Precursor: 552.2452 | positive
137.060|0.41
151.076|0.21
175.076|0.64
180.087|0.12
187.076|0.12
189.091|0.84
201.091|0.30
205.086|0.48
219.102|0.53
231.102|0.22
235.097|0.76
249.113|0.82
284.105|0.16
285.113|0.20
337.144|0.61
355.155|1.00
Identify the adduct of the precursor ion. [M+NH4]+
Formula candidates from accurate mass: C17H32F6N4O8 (-2.0 ppm), C25H31FN4O8 (-2.3 ppm), C27H34O11 (+2.4 ppm), C18H37ClFN6O7P (-3.8 ppm); 217 CHNOPSFCl formulas within 5 ppm
Suggest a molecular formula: C27H34O11
Precursor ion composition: C27H38NO11+
Major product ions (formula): 355.155 C21H23O5+; 337.144 C21H21O4+; 249.113 C14H17O4+; 235.097 C13H15O4+; 219.102 C13H15O3+; 205.086 C12H13O3+; 189.091 C12H13O2+; 175.076 C11H11O2+
Structural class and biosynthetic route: Shikimates and Phenylpropanoids / Lignans
What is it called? Phillyrin
Tentative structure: COc1ccc(C2OCC3C(c4ccc(OC5OC(CO)C(O)C(O)C5O)c(OC)c4)OCC23)cc1OC
Instrument: Orbitrap ID-X
Energy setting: 20% (normalized)
